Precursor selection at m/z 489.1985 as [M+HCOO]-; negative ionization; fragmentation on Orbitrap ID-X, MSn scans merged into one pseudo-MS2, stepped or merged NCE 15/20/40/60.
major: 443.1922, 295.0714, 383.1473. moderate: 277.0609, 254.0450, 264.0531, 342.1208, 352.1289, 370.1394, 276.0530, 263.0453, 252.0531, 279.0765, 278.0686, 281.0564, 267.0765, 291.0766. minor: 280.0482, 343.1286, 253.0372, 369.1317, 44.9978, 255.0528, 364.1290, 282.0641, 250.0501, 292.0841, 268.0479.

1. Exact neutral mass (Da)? 444.2009
2. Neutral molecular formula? C22H28N4O6
3. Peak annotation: 443.1922 C22H27N4O6-; 295.0714 C16H11N2O4-; 277.0609 C16H9N2O3-
4. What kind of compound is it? Anthracenes / Anthraquinones
5. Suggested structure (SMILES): O=C1c2c(O)ccc(O)c2C(=O)c2c(NCCNCCO)ccc(NCCNCCO)c21
6. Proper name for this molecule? mitoxantrone
